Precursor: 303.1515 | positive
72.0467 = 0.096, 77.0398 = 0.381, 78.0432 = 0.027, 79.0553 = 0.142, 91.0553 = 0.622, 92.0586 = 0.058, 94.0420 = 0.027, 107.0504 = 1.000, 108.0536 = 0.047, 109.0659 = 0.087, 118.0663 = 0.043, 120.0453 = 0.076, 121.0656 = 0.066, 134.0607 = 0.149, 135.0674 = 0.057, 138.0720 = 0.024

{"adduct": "[M+H]+", "formula": "C17H19FN2O2", "precursor_ion": "C17H20FN2O2+", "smiles": "CNC(=O)COc1ccccc1CNc1cc(C)ccc1F", "instrument": "Bruker timsTOF Pro 2", "collision_energy": "60 eV", "ccs": "168.1"}
